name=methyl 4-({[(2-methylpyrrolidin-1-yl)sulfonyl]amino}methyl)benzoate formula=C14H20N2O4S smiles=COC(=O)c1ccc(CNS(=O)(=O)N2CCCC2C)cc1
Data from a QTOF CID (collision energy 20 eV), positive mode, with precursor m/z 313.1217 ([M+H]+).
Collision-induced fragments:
# minor
121.066 [C8H9O+]
# intermediate
163.054 / 164.071 [C9H10NO2+] / 257.060 [C10H13N2O4S+] / 313.122 [C14H21N2O4S+]
# dominant
149.061 [C9H9O2+]
